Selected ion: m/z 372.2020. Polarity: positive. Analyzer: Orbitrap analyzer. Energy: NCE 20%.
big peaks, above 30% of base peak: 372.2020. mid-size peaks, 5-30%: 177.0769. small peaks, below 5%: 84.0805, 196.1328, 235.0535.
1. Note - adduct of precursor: [M+H]+
2. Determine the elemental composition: C19H25N5O3
3. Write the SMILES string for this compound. C1CC(COc2ccc3nnc(C4CC4)n3n2)CN1C(=O)C1CCCCO1
